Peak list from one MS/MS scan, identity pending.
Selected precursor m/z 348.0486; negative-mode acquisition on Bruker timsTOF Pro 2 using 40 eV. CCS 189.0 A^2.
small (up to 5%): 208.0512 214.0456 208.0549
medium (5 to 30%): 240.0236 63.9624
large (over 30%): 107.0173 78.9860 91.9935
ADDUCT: [M-H]-
NEUTRAL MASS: 349.0555
PRECURSOR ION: C15H14N3O3S2-
FRAGMENTS: 240.0236 C12H6N3OS-, 214.0456 C11H8N3S-, 107.0173 C3H7O2S-, 78.9860 CH3O2S-, 63.9624 O2S-
FORMULA: C15H15N3O3S2
RDBE: 10
GROUPS: amide; benzene ring; imidazole; thiazole
SMILES: CC(C(=O)Nc1ccc(-c2cn3ccsc3n2)cc1)S(C)(=O)=O
